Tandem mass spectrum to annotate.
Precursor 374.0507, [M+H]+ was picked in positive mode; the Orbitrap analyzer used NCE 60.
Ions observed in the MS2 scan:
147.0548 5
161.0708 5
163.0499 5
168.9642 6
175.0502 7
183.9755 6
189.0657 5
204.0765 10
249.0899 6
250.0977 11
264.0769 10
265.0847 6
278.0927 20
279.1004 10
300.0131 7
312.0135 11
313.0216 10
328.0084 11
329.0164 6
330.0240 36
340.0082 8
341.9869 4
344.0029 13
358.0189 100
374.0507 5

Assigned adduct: [M+H]+. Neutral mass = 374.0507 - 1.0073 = 373.0434 Da.
The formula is C17H16BrN3O2 (+2.2 ppm, RDBE 11).
Fragment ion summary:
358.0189 C16H13BrN3O2+, loss of CH4
344.0029 C15H11BrN3O2+, loss of C2H6
330.0240 C15H13BrN3O+, loss of C2H4O
328.0084 C15H11BrN3O+, loss of C2H6O
278.0927 C16H12N3O2+, loss of CH5Br
What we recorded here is EBE-A22, with formula C17H16BrN3O2 and SMILES CN(c1cccc(Br)c1)c1ncnc2cc(OC)c(OC)cc12.
